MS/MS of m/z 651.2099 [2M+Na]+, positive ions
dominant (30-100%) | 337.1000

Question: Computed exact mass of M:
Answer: 314.1100
Question: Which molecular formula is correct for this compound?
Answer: C14H19FN2O3S
Question: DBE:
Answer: 6
Question: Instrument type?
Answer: Bruker timsTOF Pro 2
Question: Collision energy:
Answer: 40 eV
Question: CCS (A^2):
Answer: 236.6
